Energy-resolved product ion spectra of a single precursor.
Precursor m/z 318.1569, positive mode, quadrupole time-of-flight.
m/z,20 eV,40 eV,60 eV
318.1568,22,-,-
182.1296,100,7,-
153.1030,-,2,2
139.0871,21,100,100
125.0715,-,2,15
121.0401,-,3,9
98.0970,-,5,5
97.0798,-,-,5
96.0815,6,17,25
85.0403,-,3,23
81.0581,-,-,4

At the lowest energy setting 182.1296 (C9H16N3O+) is the base peak; at the highest, 139.0871 (C7H11N2O+) is.
{"adduct": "[M+H]+", "fragments": "182.1296 C9H16N3O+; 139.0871 C7H11N2O+; 125.0715 C6H9N2O+; 96.0815 C6H10N+; 85.0403 C3H5N2O+", "formula": "C15H19N5O3", "smiles": "O=C1NCCN1C1CCN(Cc2nc(-c3ccoc3)no2)CC1"}
